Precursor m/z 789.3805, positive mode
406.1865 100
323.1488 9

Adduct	[2M+Na]+
Formula	C20H25N5O3
Instrument	Bruker timsTOF Pro 2
Collision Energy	60 eV
Ccs	279.2
